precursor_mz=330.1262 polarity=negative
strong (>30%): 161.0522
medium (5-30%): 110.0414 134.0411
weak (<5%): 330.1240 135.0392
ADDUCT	[M-H]-
FORMULA	C17H18FN3O3
FRAGMENTS	161.0522 C9H6FN2-
SMILES	CC1CC(C(=O)O)CCN1C(=O)c1ccn(-c2ccc(F)cc2)n1
INSTRUMENT	Bruker timsTOF Pro 2
COLLISION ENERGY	40 eV
CCS	192.2
